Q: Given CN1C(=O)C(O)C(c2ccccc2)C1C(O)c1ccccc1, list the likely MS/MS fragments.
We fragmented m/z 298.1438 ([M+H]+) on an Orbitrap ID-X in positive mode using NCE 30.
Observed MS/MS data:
BIG PEAKS: m/z 107.0490 [C7H7O+],174.0914 [C11H12NO+],205.1014 [C16H13+]
MID-SIZE PEAKS: m/z 44.0495 [C2H6N+],79.0541 [C6H7+],91.0541 [C7H7+],105.0334 [C7H5O+],117.0698 [C9H9+],120.0807 [C8H10N+],131.0491 [C9H7O+],132.0807 [C9H10N+],146.0964 [C10H12N+],148.0756 [C9H10NO+],191.0856 [C15H11+],193.1013 [C15H13+],234.1279 [C17H16N+],252.1385 [C17H18NO+],262.1230 [C18H16NO+],280.1337 [C18H18NO2+],298.1443 [C18H20NO3+]
